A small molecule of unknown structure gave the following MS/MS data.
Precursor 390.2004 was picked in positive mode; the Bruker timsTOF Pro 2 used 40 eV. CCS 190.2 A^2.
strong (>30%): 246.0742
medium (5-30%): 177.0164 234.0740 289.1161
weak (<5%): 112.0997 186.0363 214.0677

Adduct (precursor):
[M+H]+
Exact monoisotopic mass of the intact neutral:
389.1926
Proposed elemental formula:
C18H26F3N3O3
Structure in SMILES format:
CCN(CC)C(=O)CN1CCCN(C(=O)c2cc(C)oc2C(F)(F)F)CC1
